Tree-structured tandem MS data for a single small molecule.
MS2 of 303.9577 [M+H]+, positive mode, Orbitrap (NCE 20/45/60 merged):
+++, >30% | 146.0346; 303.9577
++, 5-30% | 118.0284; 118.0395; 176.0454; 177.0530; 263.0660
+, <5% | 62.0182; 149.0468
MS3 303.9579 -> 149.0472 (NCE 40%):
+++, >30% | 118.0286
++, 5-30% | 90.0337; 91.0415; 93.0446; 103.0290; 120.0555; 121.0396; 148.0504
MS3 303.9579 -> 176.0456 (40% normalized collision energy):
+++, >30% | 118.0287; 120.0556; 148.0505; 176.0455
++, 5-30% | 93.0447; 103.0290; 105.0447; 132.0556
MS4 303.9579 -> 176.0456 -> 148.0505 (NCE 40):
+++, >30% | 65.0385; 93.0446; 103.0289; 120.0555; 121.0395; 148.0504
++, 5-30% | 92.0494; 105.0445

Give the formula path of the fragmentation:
C8H7IN3O2+ -(HI)-> C8H6N3O2+ -(CO)-> C7H6N3O+
{"formula": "C8H6IN3O2", "name": "METHYL 3-IODO-1H-PYRAZOLO[3,4-B]PYRIDINE-5-CARBOXYLATE", "smiles": "c12cc(C(=O)OC)cnc1n[nH]c2I"}
